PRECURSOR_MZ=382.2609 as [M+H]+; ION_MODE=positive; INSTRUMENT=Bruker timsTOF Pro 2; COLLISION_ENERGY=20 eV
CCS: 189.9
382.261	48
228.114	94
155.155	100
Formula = C22H31N5O
Fragments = 228.114 C13H14N3O+, 155.155 C9H19N2+
Smiles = O=C(NCc1nccn1CCc1ccccc1)N1CCC(CN2CCCC2)C1
